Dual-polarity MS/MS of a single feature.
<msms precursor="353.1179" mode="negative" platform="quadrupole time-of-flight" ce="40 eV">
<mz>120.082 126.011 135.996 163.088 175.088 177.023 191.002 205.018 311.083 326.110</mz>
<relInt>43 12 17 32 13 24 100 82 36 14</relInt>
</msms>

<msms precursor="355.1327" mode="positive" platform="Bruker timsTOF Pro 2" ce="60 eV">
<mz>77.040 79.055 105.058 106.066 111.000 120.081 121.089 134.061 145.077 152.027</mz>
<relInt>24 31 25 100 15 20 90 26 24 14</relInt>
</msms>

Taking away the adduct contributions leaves 354.1252 from 353.1179 as [M-H]-, 354.1254 from 355.1327 as [M+H]+.
Neutral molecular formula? C19H19ClN4O. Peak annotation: from the [M+H]+ precursor, 134.061 C8H8NO+, 121.089 C8H11N+, 106.066 C7H8N+, 105.058 C7H7N+, 79.055 C6H7+. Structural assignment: Cc1c(NC(=O)c2ccc(C(C)C)nc2)cnn1-c1cccc(Cl)c1.
